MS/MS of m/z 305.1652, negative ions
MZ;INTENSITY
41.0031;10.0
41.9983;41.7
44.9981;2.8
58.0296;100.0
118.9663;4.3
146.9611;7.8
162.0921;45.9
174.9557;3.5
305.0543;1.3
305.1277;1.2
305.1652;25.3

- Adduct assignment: [M-H]-
- Candidate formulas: C12H26N4O3S (-0.3 ppm), C15H22F4N2 (+1.8 ppm), C20H22N2O (-2.4 ppm), C12H24ClFN6 (-3.3 ppm); 9 CHNOPSFCl formulas within 5 ppm
- Best-fit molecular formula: C20H22N2O
- Molecular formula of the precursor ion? C20H21N2O-
- Assign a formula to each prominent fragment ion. 162.0921 C10H12NO-, 58.0296 C2H4NO-, 41.9983 CNO-
- Identify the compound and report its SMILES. Cc1cc2cc(CNC(=O)CCCc3ccccc3)ccc2[nH]1
- MS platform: Orbitrap ID-X, MSn scans merged into one pseudo-MS2
- CE: merged NCE 20/30/40/60
